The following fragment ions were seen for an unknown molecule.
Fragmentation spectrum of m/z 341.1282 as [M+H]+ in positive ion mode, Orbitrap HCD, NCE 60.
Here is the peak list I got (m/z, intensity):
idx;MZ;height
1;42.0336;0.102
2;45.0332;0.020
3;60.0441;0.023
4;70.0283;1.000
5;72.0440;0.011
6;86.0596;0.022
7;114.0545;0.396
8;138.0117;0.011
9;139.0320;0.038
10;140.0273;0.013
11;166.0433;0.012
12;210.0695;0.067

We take [M+H]+, so the intact neutral weighs 341.1282 - 1.0073 = 340.1209 Da.
Formula: C14H20N4O4S, +1.2 ppm, RDBE 7 (one of 36 candidates at 5 ppm).
MS2 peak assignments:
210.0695 C9H12N3OS+, loss of C5H9NO3
114.0545 C5H8NO2+, loss of C9H13N3O2S
70.0283 C3H4NO+, loss of C11H17N3O3S
42.0336 C2H4N+, loss of C12H17N3O4S
The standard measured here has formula C14H20N4O4S and structure Cc1cnc(N(C(=O)N2CCOCC2)C(=O)N2CCOCC2)s1.
